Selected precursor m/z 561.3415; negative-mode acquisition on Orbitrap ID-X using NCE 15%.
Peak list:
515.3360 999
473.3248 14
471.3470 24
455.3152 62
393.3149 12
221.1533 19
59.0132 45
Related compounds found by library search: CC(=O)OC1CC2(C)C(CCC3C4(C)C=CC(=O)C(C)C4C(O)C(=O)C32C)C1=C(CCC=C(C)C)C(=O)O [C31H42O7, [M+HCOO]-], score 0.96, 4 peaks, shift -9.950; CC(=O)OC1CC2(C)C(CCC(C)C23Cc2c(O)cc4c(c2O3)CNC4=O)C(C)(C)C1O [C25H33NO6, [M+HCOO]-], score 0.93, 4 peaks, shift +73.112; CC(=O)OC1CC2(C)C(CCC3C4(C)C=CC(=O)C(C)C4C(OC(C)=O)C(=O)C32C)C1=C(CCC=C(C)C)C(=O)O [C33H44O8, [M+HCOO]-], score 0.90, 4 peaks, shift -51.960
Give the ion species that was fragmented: [M+HCOO]-
Which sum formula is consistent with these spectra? C31H48O6
What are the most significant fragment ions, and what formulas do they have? 515.3360 C31H47O6-, 455.3152 C29H43O4-, 59.0132 C2H3O2-
Which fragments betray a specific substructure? 59.0132 = acetate or sugar cross-ring ion
Biosynthetic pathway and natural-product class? Terpenoids / Triterpenoids / Fusidane triterpenoids
Present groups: carboxylic acid; ester; alcohol; steroid-type tetracycle; prenyl
Candidate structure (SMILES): CC(=O)OC1CC2(C)C(CC(O)C3C4(C)CCC(O)C(C)C4CCC32C)C1=C(CCC=C(C)C)C(=O)O
Name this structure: fusidic acid
Has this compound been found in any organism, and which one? Escherichia coli
